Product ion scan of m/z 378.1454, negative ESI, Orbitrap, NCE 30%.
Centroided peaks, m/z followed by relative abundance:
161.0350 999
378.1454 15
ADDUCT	[M-H]-
CANDIDATE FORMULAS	C11H19F2N9O4 (-0.3 ppm), C12H27ClFN3O7 (+1.4 ppm), C21H21N3O4 (-1.4 ppm), C14H21N9O2S (-3.2 ppm); 44 CHNOPSFCl formulas within 5 ppm
FORMULA	C21H21N3O4
PRECURSOR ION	C21H20N3O4-
FRAGMENTS	161.0350 C8H5N2O2-
GROUPS	amide; methoxy; benzene ring; pyrimidine
SMILES	COc1cccc(C2(NC(=O)CCn3c(=O)[nH]c(=O)c4ccccc43)CC2)c1
